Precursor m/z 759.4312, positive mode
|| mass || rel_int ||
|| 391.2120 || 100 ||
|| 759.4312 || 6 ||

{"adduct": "[2M+Na]+", "neutral_mass": "368.2212", "formula": "C21H28N4O2", "instrument": "Bruker timsTOF Pro 2", "collision_energy": "20 eV", "ccs": "275.6"}
